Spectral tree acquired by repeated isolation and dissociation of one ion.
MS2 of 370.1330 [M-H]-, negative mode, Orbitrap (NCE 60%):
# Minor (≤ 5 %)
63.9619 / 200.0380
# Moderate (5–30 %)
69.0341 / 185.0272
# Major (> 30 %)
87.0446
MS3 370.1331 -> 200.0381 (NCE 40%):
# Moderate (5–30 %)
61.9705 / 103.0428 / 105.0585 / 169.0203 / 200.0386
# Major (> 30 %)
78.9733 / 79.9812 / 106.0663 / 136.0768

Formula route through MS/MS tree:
C17H24NO6S- -(C9H14O3)-> C8H10NO3S-
Deduce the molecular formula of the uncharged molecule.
C17H25NO6S
Tentative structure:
COCc1cccc(S(=O)(=O)N2CCC(O)(C(C)(C)C(=O)O)CC2)c1
